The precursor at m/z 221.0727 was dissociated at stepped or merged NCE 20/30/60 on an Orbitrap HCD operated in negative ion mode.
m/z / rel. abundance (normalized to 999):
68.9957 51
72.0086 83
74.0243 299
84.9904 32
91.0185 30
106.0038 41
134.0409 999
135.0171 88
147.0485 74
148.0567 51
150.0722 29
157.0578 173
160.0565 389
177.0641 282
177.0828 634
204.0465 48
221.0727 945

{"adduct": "[M-H]-", "neutral_mass": "222.0805", "precursor_ion": "C11H10FN2O2-", "fragments": "177.0828 C10H10FN2-; 160.0565 C10H7FN-; 134.0409 C8H5FN-; 74.0243 C2H4NO2-; 72.0086 C2H2NO2-", "neutral_losses": "CO2 (carbon dioxide) to 177.0828", "formula": "C11H11FN2O2", "rdbe": "7", "smiles": "NC(Cc1c[nH]c2cc(F)ccc12)C(=O)O", "name": "6-Fluoro-DL-tryptophan"}
